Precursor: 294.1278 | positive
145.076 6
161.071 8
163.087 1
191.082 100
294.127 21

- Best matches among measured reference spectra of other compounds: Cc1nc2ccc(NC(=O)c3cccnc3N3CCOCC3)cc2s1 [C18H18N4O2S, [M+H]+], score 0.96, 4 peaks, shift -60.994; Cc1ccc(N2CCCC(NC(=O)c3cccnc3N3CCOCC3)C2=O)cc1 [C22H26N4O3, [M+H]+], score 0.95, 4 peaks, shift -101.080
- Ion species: [M+H]+
- Give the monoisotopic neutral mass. 293.1198
- Which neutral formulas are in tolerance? C9H14F3N7O (-2.3 ppm), C14H19N3O2S (+2.5 ppm), C19H16FNO (-3.6 ppm), C11H18ClF2N5 (-4.6 ppm), C16H20ClNO2 (+7.7 ppm); 27 CHNOPSFCl formulas within 10 ppm
- Anyone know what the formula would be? C14H19N3O2S
- Anyone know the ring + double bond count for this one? 7
- What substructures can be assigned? amide, thioether, pyridine, morpholine
- Which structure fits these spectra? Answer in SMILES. O1CCN(c2ncccc2C(=O)N2CCSCC2)CC1
- Name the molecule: 4-[3-(thiomorpholine-4-carbonyl)pyridin-2-yl]morpholine
- Instrument: Bruker timsTOF Pro 2
- Which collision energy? 20 eV
- CCS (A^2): 166.7
